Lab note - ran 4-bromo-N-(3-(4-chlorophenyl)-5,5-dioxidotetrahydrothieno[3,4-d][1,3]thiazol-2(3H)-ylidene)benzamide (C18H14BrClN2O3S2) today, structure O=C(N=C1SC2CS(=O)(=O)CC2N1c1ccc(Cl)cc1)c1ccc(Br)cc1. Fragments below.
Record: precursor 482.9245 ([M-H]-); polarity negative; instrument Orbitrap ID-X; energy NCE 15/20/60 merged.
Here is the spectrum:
M/Z abundance
63.962 0.113
79.939 0.066
85.011 0.063
101.006 0.460
148.972 1.000
151.006 0.532
178.041 0.204
184.993 0.034
242.003 0.206
